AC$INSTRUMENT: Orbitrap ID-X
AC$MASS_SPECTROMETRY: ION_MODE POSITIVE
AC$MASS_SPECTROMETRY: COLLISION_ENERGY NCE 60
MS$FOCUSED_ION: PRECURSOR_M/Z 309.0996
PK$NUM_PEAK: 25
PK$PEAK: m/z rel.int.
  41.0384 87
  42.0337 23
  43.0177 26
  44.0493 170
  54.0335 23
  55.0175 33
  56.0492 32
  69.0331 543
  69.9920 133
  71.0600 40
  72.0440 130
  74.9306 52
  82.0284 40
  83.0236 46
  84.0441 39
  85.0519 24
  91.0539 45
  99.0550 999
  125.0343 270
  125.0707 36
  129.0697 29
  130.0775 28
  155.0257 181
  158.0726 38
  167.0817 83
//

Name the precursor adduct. [M+H]+. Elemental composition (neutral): C15H17ClN2O3. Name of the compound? 4-(4-chloro-2-methylphenoxy)-N-(5-methyl-1,2-oxazol-3-yl)butanamide. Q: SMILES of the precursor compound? O(CCCC(=O)Nc1cc(C)on1)c1ccc(Cl)cc1C.
